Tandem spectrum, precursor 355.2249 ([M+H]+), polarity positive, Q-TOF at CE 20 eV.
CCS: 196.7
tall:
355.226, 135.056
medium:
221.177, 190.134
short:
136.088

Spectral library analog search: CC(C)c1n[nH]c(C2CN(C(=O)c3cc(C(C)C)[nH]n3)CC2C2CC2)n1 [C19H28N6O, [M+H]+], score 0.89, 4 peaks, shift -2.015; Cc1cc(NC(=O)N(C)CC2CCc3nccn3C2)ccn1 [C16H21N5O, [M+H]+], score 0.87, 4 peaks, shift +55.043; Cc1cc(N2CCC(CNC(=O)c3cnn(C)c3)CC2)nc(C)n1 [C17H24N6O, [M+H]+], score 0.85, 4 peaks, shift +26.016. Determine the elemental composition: C19H26N6O. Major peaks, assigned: 221.177 C12H21N4+, 190.134 C11H16N3+, 135.056 C7H7N2O+. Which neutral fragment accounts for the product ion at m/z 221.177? C7H6N2O. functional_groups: amide; pyridine; piperidine; pyrimidine. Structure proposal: N(C)(C(=O)c1ccc(NC)nc1)C1CCN(c2cc(C)nc(C)n2)CC1.
